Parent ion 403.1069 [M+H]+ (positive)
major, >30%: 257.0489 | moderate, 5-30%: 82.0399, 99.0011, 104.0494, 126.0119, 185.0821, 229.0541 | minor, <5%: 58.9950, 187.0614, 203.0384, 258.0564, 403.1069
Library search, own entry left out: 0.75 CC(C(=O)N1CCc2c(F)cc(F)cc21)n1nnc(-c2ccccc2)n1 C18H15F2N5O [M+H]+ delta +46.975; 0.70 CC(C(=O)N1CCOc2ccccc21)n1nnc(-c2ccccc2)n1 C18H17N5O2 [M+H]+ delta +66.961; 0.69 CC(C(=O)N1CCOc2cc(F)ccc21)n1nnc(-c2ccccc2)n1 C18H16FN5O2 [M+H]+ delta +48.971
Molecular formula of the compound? C19H14N8OS
Composition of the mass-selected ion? C19H15N8OS+
In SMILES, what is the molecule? O=c1cc(CSc2nnnn2-c2ccccc2)nc2nc(-c3ccccc3)[nH]n12
Which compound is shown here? 2-phenyl-5-{[(1-phenyl-1H-tetrazol-5-yl)sulfanyl]methyl}[1,2,4]triazolo[1,5-a]pyrimidin-7(4H)-one
Instrument: Orbitrap ID-X
Energy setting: NCE 15/20/60 merged
